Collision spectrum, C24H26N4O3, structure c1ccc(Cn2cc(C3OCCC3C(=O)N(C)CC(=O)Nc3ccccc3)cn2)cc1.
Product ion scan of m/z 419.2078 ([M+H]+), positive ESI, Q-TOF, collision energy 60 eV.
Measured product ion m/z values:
65.0390 [0.02] 69.0335 [0.13][C4H5O+] 91.0546 [1.00][C7H7+] 97.0290 [0.39][C5H5O2+] 106.0652 [0.05][C7H8N+] 112.0763 [0.04][C6H10NO+]
CCS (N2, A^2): 199.7
